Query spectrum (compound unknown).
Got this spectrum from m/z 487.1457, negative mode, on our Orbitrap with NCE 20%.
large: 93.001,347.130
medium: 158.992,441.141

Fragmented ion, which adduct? [M+HCOO]-. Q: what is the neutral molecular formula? C22H23FN4O3S. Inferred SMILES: CCS(=O)(=O)N1CCCc2cc(NC(=O)c3cc(-c4ccc(F)cc4)nn3C)ccc21.
